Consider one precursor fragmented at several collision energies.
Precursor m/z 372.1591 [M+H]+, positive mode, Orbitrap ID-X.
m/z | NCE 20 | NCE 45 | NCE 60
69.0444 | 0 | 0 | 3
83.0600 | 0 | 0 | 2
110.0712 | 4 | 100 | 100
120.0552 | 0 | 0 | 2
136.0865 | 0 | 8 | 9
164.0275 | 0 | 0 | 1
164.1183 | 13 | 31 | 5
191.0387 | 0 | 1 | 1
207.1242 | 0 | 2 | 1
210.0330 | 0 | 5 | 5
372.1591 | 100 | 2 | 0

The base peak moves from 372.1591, C17H22N7OS+, at the lowest energy to 110.0712, C5H8N3+, at the highest.
Fragments: 164.1183 C9H14N3+, 110.0712 C5H8N3+
Formula: C17H21N7OS
Smiles: Cn1cc(-c2nc(C(=O)NC3CCN(c4nccn4C)CC3)cs2)cn1
